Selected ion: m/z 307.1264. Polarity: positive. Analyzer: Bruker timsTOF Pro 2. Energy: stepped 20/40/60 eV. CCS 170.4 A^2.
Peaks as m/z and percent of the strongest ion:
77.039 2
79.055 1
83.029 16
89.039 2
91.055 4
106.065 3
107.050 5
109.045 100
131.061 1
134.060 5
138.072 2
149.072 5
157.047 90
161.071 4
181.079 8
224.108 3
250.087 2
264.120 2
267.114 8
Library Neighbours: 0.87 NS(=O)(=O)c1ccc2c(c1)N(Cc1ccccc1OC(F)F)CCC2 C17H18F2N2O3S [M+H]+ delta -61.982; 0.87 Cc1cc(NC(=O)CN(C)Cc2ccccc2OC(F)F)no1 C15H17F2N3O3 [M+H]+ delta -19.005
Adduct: [M+H]+
Formula: C16H16F2N2O2
Smiles: Cc1ccc(NCc2ccccc2OC(F)F)cc1C(N)=O
Name: 5-({[2-(difluoromethoxy)phenyl]methyl}amino)-2-methylbenzamide
